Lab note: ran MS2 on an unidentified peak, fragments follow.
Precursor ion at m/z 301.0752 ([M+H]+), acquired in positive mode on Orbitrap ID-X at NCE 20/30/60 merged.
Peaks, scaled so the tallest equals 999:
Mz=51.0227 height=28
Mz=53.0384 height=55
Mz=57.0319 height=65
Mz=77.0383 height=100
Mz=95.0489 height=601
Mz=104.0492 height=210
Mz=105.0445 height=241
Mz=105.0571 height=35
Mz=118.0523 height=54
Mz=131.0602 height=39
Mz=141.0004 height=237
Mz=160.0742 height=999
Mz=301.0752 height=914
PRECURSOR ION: C14H13N4O2S+
FORMULA: C14H12N4O2S
SMILES: Nc1nc(-c2ccccc2)nn1S(=O)(=O)c1ccccc1
